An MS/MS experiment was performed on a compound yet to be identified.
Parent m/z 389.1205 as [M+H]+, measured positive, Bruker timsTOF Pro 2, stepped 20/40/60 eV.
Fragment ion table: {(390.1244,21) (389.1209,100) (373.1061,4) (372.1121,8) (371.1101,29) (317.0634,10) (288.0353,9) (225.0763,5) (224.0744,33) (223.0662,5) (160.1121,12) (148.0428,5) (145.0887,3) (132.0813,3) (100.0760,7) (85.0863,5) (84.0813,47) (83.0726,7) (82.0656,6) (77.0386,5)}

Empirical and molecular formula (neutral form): C16H24N2O5S2
Functional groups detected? alcohol; sulfonamide; benzene ring; piperidine; pyrrolidine
Write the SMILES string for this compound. O=S(=O)(c1ccc(S(=O)(=O)N2CCC(CO)C2)cc1)N1CCCCC1
